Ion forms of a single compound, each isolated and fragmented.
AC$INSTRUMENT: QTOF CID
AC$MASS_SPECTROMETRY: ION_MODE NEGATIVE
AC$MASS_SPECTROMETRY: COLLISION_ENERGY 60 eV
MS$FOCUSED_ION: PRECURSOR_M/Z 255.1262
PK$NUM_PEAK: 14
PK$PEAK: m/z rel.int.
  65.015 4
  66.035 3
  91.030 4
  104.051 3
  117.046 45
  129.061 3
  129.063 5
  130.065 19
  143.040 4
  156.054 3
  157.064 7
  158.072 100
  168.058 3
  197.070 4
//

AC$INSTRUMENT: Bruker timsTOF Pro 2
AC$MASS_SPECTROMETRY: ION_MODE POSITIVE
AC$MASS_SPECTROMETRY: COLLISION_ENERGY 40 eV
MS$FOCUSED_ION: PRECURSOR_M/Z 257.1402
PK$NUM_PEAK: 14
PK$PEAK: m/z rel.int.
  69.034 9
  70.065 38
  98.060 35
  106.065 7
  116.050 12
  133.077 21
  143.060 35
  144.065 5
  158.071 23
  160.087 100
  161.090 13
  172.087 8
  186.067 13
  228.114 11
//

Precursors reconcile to 256.1335 from 255.1262 as [M-H]-; 256.1329 from 257.1402 as [M+H]+.
Best-fit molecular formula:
C14H16N4O
Peak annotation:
from the [M+H]+ precursor, 160.087 C9H10N3+, 158.071 C9H8N3+, 143.060 C9H7N2+, 98.060 C5H8NO+, 70.065 C4H8N+
SMILES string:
O=C(Nc1cccc(-c2cc[nH]n2)c1)C1CCNC1
